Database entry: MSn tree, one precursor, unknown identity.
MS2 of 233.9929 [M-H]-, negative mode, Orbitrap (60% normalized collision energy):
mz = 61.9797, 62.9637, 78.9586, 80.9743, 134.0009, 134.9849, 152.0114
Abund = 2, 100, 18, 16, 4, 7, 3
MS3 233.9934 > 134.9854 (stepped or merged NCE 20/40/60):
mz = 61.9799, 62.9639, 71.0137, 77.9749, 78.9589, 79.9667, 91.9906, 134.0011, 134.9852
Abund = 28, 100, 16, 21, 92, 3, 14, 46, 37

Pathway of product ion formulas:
C3H10NO7P2- -(H6NO3P)-> C3H4O4P-
FORMULA	C3H11NO7P2
CLASS	Bisphosphonates
SMILES	NCCC(O)(P(=O)(O)O)P(=O)(O)O
NAME	Pamidronic acid
